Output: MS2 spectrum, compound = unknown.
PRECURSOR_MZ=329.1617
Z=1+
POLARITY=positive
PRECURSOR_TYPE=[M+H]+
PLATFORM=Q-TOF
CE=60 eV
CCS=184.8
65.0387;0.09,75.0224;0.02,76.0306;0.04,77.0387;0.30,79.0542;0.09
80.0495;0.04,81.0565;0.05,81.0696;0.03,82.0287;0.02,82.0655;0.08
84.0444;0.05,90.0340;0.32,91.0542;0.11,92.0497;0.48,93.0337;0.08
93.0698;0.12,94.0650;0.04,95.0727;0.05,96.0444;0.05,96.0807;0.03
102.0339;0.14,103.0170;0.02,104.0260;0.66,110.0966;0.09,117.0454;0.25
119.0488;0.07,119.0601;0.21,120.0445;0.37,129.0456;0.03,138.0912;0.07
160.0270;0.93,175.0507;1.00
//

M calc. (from [M+H]+): 329.1617 - 1.0073 = 328.1544 Da
Accurate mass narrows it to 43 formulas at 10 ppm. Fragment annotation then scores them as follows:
C10H20N10OS +0.6 ppm, 82%
C17H20N4O3 +2.7 ppm, 98%
C12H21ClN8O +5.3 ppm, 97%
C11H21N8O2P +5.8 ppm, 99%
C10H17FN10O2 +7.4 ppm, 99%
Result: C17H20N4O3 (+2.7 ppm, RDBE 10). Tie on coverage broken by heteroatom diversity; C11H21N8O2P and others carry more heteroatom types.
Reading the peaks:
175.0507 C9H7N2O2+, loss of C8H14N2O
160.0270 C8H4N2O2+, loss of C9H17N2O
120.0445 C7H6NO+, loss of C10H15N3O2
117.0454 C7H5N2+, loss of C10H16N2O3
92.0497 C6H6N+, loss of C11H15N3O3
90.0340 C6H4N+, loss of C11H17N3O3
77.0387 C6H5+, loss of C11H16N4O3; phenyl
The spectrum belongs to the C17H20N4O3 compound COc1cccc2c(C(=O)NC3CCC(=O)NC3C3CC3)n[nH]c12.
